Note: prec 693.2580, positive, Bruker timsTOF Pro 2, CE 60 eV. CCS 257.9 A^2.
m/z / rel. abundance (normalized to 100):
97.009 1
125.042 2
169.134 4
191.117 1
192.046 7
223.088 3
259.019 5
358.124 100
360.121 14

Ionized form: [2M+Na]+
Neutral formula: C13H25N3O3S2
Formula, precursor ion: C26H50N6NaO6S4+
Assign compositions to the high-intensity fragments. 169.134 C9H17N2O+
Please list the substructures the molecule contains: sulfonamide, urea, thioether
SMILES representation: O=C(NCCS(=O)(=O)N1CCSCC1)NC1CCCCC1
